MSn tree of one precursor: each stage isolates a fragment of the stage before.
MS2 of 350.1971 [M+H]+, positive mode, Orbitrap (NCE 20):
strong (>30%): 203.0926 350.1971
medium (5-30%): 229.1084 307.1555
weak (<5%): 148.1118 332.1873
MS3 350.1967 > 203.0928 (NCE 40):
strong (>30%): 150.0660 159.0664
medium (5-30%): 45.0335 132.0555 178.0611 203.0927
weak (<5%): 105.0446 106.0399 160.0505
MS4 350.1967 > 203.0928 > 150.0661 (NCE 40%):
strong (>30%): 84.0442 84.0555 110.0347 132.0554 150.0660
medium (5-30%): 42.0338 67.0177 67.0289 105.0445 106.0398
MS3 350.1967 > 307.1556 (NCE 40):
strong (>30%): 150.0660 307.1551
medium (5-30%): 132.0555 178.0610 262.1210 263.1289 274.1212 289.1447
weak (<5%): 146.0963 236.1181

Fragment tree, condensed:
C20H24N5O+ -(C10H13N)-> C10H11N4O+ -(C3H3N)-> C7H8N3O+
C20H24N5O+ -(C2H5N)-> C18H19N4O+
Formula:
C20H23N5O
What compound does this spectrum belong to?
1-(2,5-DIMETHYLPHENYL)-4-{7-METHYLPYRAZOLO[1,5-A]PYRIMIDINE-5-CARBONYL}PIPERAZINE
2D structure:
Cc1ccc(C)c(N2CCN(C(=O)c3cc(C)n4nccc4n3)CC2)c1
